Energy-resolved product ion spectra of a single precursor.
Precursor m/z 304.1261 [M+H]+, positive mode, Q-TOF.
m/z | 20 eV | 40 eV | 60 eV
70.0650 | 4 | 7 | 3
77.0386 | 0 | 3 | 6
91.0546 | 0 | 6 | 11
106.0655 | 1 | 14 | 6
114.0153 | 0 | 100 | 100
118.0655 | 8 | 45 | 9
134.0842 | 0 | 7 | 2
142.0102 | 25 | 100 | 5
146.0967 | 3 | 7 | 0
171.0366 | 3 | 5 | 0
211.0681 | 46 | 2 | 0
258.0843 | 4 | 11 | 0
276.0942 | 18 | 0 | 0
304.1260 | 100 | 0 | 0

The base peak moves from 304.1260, C16H16F2N3O+, at the lowest energy to 114.0153, C5H2F2N+, at the highest.
FORMULA	C16H15F2N3O
SMILES	O=C(c1ncc(F)cc1F)N1CCC(Nc2ccccc2)C1
